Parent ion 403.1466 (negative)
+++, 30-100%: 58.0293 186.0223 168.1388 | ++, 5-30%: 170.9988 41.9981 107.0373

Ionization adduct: [M+Cl]-. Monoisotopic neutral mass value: 368.1770. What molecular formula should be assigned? C18H28N2O4S. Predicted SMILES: COc1ccc(S(=O)(=O)NCCC(=O)NC2CCCCCCC2)cc1. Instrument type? Orbitrap ID-X. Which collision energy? NCE 60%.
